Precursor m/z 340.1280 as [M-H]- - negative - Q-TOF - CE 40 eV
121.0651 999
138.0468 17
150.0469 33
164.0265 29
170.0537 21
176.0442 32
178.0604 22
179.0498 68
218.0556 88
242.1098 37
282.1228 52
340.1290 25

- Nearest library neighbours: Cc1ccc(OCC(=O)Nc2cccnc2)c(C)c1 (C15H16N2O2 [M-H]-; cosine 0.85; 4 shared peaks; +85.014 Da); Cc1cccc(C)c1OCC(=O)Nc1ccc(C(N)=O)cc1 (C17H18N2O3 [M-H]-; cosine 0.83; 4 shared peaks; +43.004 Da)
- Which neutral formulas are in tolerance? C16H18F3N3O2 (+0.5 ppm), C14H23N5OS2 (+2.6 ppm), C13H28ClN3OS2 (-2.8 ppm), C15H23ClF3NO2 (-4.9 ppm), C16H24ClN3OS (+7.1 ppm); 55 CHNOPSFCl formulas within 10 ppm
- Formula: C16H18F3N3O2
- Fragmentation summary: 282.1228 C14H15F3N3-; 218.0556 C8H7F3N3O-; 176.0442 C6H5F3N3-; 121.0651 C8H9O-
- The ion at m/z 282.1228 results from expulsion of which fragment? C2H2O2
- Annotation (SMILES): Cc1cc(C)cc(OCC(=O)Nc2c(C(F)(F)F)c(C)nn2C)c1
- Any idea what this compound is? N-[1,3-dimethyl-4-(trifluoromethyl)-1H-pyrazol-5-yl]-2-(3,5-dimethylphenoxy)acetamide
